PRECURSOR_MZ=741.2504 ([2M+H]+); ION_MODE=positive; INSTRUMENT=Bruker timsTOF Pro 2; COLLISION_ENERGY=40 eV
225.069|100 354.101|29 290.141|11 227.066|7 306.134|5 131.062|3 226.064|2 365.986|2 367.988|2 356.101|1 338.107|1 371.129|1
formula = C17H18N6O2S
smiles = CC1Cc2cc(S(N)(=O)=O)ccc2N1Cc1nnnn1-c1ccccc1
